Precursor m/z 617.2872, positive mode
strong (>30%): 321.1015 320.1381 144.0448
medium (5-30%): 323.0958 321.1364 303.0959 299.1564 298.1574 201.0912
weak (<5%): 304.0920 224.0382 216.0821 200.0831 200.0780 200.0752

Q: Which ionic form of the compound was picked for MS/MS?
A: [2M+Na]+
Q: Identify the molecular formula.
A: C17H19N3O2
Q: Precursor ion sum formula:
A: C34H38N6NaO4+
Q: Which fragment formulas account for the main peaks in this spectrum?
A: 320.1381 C17H19N3NaO2+; 200.0831 C11H10N3O+; 144.0448 C9H6NO+
Q: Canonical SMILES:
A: O=C1CCC(NC(=O)c2ccc3cc[nH]c3c2)C2(CCC2)N1
Q: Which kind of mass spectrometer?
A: Bruker timsTOF Pro 2
Q: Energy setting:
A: 20/40/60 eV combined
Q: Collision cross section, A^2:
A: 237.2
